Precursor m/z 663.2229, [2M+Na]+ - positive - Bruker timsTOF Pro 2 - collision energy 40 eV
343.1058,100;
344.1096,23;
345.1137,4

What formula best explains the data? C19H16N2O3. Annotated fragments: 343.1058 C19H16N2NaO3+.
